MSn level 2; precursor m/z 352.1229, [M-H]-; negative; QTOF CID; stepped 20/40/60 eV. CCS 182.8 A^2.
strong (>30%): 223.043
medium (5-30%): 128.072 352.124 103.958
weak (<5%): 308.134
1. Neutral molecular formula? C17H23NO5S
2. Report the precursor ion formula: C17H22NO5S-
3. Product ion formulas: 223.043 C11H11O3S-, 128.072 C6H10NO2-, 103.958 C2O3S-
4. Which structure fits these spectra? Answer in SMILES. O=C(O)C1CCCCN1C(=O)CS(=O)(=O)CCCc1ccccc1
5. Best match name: 1-[2-(3-phenylpropanesulfonyl)acetyl]piperidine-2-carboxylic acid
